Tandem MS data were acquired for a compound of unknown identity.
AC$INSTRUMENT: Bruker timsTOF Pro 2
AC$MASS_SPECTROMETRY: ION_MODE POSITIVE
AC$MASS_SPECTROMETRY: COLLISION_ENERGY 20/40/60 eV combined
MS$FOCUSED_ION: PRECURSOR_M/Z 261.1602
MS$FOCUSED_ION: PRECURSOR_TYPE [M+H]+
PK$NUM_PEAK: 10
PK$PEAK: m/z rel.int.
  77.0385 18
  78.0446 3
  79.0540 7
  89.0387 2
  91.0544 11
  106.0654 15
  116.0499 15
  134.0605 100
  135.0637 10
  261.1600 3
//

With [M+H]+ as the ion type, we get M = 261.1602 - 1.0073 = 260.1529.
A 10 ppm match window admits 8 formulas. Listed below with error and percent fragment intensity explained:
C8H20N8S -0.9 ppm, 28%
C15H20N2O2 +1.7 ppm, 93%
C13H25O3P -4.6 ppm, 4%
C10H21ClN6 +5.0 ppm, 59%
C8H17FN8O +7.6 ppm, 28%
Going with C15H20N2O2 here - most fragments fit it, +1.7 ppm off, RDBE 7.
Which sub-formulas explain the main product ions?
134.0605 C8H8NO+, loss of C7H13NO
116.0499 C8H6N+, loss of C7H15NO2
106.0654 C7H8N+, loss of C8H13NO2
91.0544 C7H7+, loss of C8H14N2O2
77.0385 C6H5+, loss of C9H16N2O2; phenyl
All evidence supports C15H20N2O2 with the connectivity CNc1ccccc1C(=O)N1CCOC2CCCC21.
